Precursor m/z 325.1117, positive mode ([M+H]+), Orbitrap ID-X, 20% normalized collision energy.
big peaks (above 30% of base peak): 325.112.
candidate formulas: C17H16N4OS (-0.2 ppm), C9H20N6O3S2 (+1.8 ppm), C12H20O10 (-3.8 ppm); 30 CHNOPSFCl formulas within 5 ppm
formula: C17H16N4OS
